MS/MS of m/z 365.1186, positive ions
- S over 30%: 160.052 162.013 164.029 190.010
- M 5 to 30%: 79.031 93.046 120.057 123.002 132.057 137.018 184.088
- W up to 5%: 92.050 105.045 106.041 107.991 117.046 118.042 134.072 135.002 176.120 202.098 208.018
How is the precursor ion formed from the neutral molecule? [M+H]+. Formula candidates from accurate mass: C10H18ClFN10S (+1.1 ppm), C18H16N6OS (+1.9 ppm), C20H16F4O2 (+7.4 ppm); 122 CHNOPSFCl formulas within 10 ppm. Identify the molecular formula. C18H16N6OS. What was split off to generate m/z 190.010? C10H13N3. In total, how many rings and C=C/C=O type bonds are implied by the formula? 14. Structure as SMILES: CCCn1c(NC(=O)c2csc(-c3ncccn3)n2)nc2ccccc21. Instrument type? Bruker timsTOF Pro 2. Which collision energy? 60 eV. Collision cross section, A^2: 183.6.
